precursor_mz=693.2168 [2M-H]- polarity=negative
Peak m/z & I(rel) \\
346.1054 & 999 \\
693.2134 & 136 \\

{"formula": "C16H17N3O6", "instrument": "Bruker timsTOF Pro 2", "collision_energy": "20 eV", "ccs": "238.2"}
